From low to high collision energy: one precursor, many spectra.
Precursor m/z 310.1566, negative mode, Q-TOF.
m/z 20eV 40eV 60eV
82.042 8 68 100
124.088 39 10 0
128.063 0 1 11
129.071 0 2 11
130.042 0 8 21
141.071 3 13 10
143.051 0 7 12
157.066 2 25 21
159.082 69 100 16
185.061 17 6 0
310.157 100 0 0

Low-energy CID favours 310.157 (C18H20N3O2-), whereas high-energy CID favours 82.042 (C3H4N3-).
Anyone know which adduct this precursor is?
[M-H]-
What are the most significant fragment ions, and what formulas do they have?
185.061 C12H9O2-; 159.082 C11H11O-; 157.066 C11H9O-; 143.051 C10H7O-; 141.071 C11H9-; 130.042 C7H4N3-; 129.071 C10H9-; 128.063 C10H8-
What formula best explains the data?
C18H21N3O2
What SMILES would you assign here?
CCCn1nccc1NC(=O)C1CC12CCOc1ccccc12
